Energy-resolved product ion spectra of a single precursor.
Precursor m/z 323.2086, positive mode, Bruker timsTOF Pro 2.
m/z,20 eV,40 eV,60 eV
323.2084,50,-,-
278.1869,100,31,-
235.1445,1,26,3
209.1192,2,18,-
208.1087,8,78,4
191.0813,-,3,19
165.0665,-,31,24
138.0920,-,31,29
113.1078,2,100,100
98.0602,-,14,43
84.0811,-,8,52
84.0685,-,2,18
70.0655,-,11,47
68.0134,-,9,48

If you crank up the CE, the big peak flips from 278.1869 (C15H24N3O2+) to 113.1078 (C6H13N2+).
adduct	[M+H]+
fragments	278.1869 C15H24N3O2+; 235.1445 C13H19N2O2+; 208.1087 C10H14N3O2+; 191.0813 C10H11N2O2+; 165.0665 C8H9N2O2+; 138.0920 C8H12NO+; 113.1078 C6H13N2+; 98.0602 C5H8NO+
formula	C16H26N4O3
smiles	O=C(N)C(C)N1CCN(C(=O)c2cc(C(CC)CC)no2)CC1
